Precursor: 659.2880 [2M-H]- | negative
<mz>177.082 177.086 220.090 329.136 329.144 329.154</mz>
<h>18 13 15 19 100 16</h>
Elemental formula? C17H19FN4O2
Unsaturation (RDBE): 10
Give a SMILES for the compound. Cc1noc(C)c1CNC(=O)NCCc1c[nH]c2cc(F)ccc12
Instrument: Bruker timsTOF Pro 2
Which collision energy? 20/40/60 eV combined
CCS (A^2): 243.2
